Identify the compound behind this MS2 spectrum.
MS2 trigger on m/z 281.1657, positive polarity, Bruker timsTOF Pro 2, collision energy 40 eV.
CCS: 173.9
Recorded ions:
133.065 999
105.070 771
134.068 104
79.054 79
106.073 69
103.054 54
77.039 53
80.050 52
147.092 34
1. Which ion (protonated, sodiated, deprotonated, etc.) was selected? [M+H]+
2. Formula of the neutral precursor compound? C18H20N2O
3. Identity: 4-[1-(2,5-dimethylbenzoyl)pyrrolidin-2-yl]pyridine
4. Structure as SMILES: Cc1ccc(C)c(C(=O)N2CCCC2c2ccncc2)c1
